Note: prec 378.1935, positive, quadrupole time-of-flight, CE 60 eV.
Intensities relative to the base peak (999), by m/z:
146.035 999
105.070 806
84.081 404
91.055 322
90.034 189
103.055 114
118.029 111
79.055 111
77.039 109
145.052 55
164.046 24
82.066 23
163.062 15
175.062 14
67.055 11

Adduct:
[M+H]+
The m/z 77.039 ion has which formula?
C6H5+
Anyone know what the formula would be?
C21H23N5O2
Elucidated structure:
O=C(NC1CCN(C(=O)CCc2ccccc2)CC1)c1cccc2nn[nH]c12
